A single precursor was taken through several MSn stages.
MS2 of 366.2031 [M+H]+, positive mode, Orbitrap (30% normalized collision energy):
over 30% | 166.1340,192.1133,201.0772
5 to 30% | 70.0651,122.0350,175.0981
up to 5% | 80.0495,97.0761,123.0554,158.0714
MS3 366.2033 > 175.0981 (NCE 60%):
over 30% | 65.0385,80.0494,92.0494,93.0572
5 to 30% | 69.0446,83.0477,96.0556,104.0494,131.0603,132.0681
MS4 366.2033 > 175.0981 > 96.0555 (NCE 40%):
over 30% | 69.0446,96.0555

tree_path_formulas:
C19H24N7O+ -(C10H13N3O)-> C9H11N4+ -(C5H5N)-> C4H6N3+
FORMULA	C19H23N7O
SMILES	Cn1nccc1C1CCCN(C(=O)Nc2ccn(Cc3ccncc3)n2)C1
